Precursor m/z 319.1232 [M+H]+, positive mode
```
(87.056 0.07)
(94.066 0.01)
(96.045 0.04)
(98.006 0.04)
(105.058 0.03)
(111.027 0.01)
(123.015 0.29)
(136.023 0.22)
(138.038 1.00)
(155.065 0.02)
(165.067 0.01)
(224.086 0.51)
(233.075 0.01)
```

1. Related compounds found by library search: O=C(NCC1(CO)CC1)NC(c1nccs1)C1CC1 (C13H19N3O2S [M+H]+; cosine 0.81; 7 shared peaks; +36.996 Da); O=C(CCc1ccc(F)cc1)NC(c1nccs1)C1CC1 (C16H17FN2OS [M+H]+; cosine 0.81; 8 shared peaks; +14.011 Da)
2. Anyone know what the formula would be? C15H18N4O2S
3. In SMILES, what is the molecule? O=C(NCCOc1cccnc1)NC(c1nccs1)C1CC1
4. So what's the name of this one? 3-[cyclopropyl(1,3-thiazol-2-yl)methyl]-1-[2-(pyridin-3-yloxy)ethyl]urea
5. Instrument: Bruker timsTOF Pro 2
6. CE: stepped 20/40/60 eV
7. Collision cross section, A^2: 167.2
